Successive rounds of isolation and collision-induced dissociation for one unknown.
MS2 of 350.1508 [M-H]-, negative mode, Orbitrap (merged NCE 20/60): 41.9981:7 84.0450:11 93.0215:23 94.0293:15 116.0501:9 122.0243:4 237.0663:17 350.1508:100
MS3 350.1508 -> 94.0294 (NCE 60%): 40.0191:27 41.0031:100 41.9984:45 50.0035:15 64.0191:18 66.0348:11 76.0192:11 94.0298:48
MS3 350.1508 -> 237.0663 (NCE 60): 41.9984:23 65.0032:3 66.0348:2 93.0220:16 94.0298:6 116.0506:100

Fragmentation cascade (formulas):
C20H20N3O3- -(C15H16N2O2)-> C5H4NO-
C20H20N3O3- -(C6H11NO)-> C14H9N2O2-
1. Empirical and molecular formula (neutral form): C20H21N3O3
2. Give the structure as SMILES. O=C1CCCN1CCC1CN(C(=O)c2cc[nH]c(=O)c2)c2ccccc21
